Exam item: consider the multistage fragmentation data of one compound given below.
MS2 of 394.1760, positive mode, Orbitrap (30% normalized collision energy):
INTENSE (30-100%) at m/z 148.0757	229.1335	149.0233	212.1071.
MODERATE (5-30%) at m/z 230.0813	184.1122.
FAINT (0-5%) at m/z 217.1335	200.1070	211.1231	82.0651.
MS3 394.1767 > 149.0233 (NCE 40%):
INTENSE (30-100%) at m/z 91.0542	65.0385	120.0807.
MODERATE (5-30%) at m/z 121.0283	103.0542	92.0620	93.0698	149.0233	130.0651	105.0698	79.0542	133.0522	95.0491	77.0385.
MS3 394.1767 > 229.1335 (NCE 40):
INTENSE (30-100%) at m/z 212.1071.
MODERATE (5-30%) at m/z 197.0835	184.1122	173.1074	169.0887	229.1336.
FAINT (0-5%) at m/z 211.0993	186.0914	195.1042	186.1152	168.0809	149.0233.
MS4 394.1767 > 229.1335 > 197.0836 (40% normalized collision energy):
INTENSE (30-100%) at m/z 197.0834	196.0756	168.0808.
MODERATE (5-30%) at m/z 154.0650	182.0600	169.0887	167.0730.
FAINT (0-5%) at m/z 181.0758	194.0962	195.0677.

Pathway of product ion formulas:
C22H24N3O4+ -(C14H19N3O)-> C8H5O3+
C22H24N3O4+ -(C8H7NO3)-> C14H17N2O+ -(CH6N)-> C13H11NO+
ADDUCT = [M+H]+
FORMULA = C22H23N3O4
SMILES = Cc1ccc2c(c1)C(=O)NC1(CCN(C(=O)c3ccc4c(c3)OCO4)CC1)N2C
